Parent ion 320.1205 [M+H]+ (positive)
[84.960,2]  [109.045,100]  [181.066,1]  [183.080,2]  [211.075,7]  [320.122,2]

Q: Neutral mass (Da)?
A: 319.1121
Q: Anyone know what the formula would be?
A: C19H14FN3O
Q: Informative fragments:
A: 109.045 = fluorobenzyl
Q: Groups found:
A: benzene ring, pyrazole, aryl fluoride
Q: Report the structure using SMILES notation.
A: c1ccc(F)c(Cn2ccn3nc(-c4ccccc4)cc3c2=O)c1
Q: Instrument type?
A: Orbitrap ID-X
Q: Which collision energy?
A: NCE 45%
